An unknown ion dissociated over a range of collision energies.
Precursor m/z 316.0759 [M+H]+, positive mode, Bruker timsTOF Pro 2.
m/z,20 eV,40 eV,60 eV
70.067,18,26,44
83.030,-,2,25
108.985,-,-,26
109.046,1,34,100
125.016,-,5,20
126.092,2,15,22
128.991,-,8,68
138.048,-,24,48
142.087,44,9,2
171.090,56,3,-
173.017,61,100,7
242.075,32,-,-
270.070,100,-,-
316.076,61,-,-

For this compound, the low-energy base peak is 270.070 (C13H14ClFNO2+) and the high-energy base peak is 109.046 (C7H6F+).
Q: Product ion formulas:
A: 270.070 C13H14ClFNO2+; 242.075 C12H14ClFNO+; 173.017 C8H7ClFO+; 171.090 C8H13NO3+; 142.087 C7H12NO2+; 128.991 C6H3ClF+; 126.092 C7H12NO+; 125.016 C7H6Cl+
Q: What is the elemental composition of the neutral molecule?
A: C14H15ClFNO4
Q: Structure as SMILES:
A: CC(Oc1ccc(F)cc1Cl)C(=O)N1CCCC1C(=O)O
Q: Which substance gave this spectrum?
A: 1-[2-(2-chloro-4-fluorophenoxy)propanoyl]pyrrolidine-2-carboxylic acid
